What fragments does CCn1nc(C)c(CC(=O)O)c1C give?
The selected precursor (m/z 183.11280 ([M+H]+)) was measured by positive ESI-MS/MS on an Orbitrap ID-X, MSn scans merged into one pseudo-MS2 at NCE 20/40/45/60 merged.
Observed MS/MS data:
strong (>30%): [109.07582, 137.10717, 183.11270]
medium (5-30%): [42.03381, 68.04930, 155.08126]
weak (<5%): [52.01812, 53.02594, 82.06483, 127.04997]
